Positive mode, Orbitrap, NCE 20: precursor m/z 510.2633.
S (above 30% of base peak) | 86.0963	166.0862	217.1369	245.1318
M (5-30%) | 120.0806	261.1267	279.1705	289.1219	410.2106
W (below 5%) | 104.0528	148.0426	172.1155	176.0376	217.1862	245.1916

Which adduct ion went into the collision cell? [M+H]+
Neutral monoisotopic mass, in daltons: 509.2560
Q: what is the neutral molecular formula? C25H39N3O6S
Elemental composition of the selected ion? C25H40N3O6S+
Peak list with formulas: 289.1219 C12H21N2O4S+, 279.1705 C15H23N2O3+, 261.1267 C11H21N2O3S+, 245.1318 C11H21N2O2S+, 217.1369 C10H21N2OS+, 166.0862 C9H12NO2+, 120.0806 C8H10N+, 86.0963 C5H12N+
Structural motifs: carboxylic acid; amide; carbamate; thioether; benzene ring
Structure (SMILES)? CSCCC(NC(=O)OC(C)(C)C)C(=O)NC(CC(C)C)C(=O)NC(Cc1ccccc1)C(=O)O
Name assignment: Boc-Met-Leu-Phe-OH
